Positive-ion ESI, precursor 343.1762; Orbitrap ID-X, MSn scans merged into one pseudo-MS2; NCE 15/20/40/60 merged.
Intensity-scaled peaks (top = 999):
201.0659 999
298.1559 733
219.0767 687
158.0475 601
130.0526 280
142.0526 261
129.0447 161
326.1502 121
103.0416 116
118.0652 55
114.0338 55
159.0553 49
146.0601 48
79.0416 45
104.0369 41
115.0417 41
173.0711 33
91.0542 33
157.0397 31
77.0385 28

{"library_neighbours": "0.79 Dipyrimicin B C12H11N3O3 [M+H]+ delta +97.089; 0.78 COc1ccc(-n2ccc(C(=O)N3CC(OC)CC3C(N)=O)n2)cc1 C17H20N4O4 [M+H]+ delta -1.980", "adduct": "[M+H]+", "formula": "C18H22N4O3", "neutral_losses": "CH3NO (formamide (or NH3 + CO)) to 298.1559", "smiles": "c1cc(OC)ccc1-n1ccc(C(=O)NC2(C(N)=O)CCCCC2)n1"}
